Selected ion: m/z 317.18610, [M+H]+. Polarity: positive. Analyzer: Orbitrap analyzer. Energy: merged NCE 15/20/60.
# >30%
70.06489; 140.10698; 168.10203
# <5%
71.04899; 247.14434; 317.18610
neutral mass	316.1787
candidate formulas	C18H24N2O3 (+0.4 ppm), C13H25ClN6O (+3.1 ppm), C12H25N6O2P (+3.7 ppm); 14 CHNOPSFCl formulas within 5 ppm
formula	C18H24N2O3
fragments	247.14434 C14H19N2O2+; 168.10203 C9H14NO2+; 140.10698 C8H14NO+; 70.06489 C4H8N+
rdbe	8
smiles	CCCC(=O)N1CCCC1C(=O)NC1COc2ccccc2C1
